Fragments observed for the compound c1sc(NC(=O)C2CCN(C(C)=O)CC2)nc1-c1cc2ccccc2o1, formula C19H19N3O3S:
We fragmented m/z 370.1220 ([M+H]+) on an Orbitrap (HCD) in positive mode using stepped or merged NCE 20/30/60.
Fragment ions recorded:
strong [>30%]	217.043 112.076 84.081
medium [5-30%]	370.121 189.048 154.086 147.026 126.091
